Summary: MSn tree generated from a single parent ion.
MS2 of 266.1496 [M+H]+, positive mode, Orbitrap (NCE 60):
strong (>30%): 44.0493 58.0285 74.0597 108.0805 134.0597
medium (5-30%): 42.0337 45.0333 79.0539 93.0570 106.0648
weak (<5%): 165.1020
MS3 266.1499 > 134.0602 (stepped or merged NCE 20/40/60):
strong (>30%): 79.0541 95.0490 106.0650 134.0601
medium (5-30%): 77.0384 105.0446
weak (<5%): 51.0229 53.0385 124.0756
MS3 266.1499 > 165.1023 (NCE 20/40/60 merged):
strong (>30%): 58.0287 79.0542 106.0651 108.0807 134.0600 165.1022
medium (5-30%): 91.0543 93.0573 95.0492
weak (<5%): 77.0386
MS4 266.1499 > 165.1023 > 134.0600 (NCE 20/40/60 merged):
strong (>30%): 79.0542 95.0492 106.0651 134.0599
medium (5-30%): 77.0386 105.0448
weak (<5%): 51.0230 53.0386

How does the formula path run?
C13H20N3O3+ -(C5H12N2O2)-> C8H8NO+
C13H20N3O3+ -(C4H7NO2)-> C9H13N2O+ -(CH5N)-> C8H8NO+
Formula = C13H19N3O3
Smiles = C(N)(COC)C(=O)Nc1ccc(C(=O)NC)cc1C
